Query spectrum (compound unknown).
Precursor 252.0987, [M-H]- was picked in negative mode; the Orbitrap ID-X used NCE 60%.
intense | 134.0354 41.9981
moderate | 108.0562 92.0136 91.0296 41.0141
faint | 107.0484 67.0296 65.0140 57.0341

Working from [M-H]-: M = 252.0987 + 1.0073 = 253.1060 Da.
Candidates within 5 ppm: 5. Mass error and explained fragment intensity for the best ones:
C9H17F2N3OS -0.2 ppm, 46%
C11H15N3O4 -1.1 ppm, 100%
C6H16ClN7O2 +2.3 ppm, 39%
Formula C11H15N3O4 matches the most product ion signal (-1.1 ppm, 6 rings plus double bonds).
Sub-formulas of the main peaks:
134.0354 C6H4N3O-, loss of C5H10O3
108.0562 C5H6N3-, loss of C6H8O4
91.0296 C5H3N2-, loss of C6H11NO4
41.9981 CNO-, loss of C10H14N2O3; cyanate
Bond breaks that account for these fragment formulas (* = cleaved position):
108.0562 *Nc1ncc(*)c(C)n1
91.0296 *c1ncc(*)c(C)n1
The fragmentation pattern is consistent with Cc1nc(NC(=O)OC(C)(C)C)ncc1C(=O)O, formula C11H15N3O4.
